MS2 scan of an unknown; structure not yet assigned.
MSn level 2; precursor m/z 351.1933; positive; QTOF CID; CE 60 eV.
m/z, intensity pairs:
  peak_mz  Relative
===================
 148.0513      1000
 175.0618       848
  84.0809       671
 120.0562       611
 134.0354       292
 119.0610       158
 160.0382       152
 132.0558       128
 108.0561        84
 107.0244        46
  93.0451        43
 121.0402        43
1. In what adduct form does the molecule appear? [M+H]+
2. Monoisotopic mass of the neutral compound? 350.1855
3. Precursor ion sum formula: C19H23N6O+
4. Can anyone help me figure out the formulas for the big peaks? 175.0618 C8H7N4O+, 148.0513 C7H6N3O+, 134.0354 C6H4N3O+, 120.0562 C6H6N3+, 84.0809 C5H10N+
5. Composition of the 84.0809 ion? C5H10N+
6. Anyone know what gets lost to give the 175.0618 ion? C11H16N2
7. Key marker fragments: 84.0809 = tetrahydropyridinium (piperidine type)
8. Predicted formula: C19H22N6O
9. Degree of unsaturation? 12
10. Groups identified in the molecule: amide, aniline nitrogen, benzene ring, piperidine, pyrazole
11. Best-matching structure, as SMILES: Cn1cc(-c2n[nH]cc2C(=O)N2CCCC(Nc3ccccc3)C2)cn1
